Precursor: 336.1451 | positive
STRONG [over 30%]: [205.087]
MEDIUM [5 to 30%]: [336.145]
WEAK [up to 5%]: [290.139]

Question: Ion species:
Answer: [M+H]+
Question: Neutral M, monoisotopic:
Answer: 335.1369
Question: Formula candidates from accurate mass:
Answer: C17H21NO6 (+2.8 ppm), C9H24F2N5O2PS (+6.5 ppm), C9H24Cl2FN7O (-7.5 ppm), C12H19F2N5O4 (-8.0 ppm); 45 CHNOPSFCl formulas within 10 ppm
Question: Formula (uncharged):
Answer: C17H21NO6
Question: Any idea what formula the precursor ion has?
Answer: C17H22NO6+
Question: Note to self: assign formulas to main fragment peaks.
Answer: 205.087 C12H13O3+
Question: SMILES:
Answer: C(=O)(O)C1CN(C(=O)c2cccc(OCC3CCCO3)c2)CCO1
Question: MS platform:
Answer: Bruker timsTOF Pro 2
Question: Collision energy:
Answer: 20 eV
Question: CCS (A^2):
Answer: 172.6
